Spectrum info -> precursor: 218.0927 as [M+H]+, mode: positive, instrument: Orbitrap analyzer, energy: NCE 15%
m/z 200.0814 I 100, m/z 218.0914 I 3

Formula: C11H11N3O2
Fragments: 200.0814 C11H10N3O+
Rdbe: 8
Smiles: Cn1cc(Nc2ccccc2)c(C(=O)O)n1
